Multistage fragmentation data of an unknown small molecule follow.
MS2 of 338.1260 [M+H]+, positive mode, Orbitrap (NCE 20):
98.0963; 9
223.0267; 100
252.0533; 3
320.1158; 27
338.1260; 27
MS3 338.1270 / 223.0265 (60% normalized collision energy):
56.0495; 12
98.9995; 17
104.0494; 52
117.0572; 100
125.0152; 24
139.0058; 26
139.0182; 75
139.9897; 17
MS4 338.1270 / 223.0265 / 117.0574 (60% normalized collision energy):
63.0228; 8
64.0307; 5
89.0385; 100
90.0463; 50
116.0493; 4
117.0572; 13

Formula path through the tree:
C16H21ClN3O3+, minus C6H13NO gives C10H8ClN2O2+, minus C2HClNO2 gives C8H7N+
FORMULA: C16H20ClN3O3
SMILES: O=C1NCCN1c1ccc(Cl)c(C(=O)N2CCC(C)C(O)C2)c1
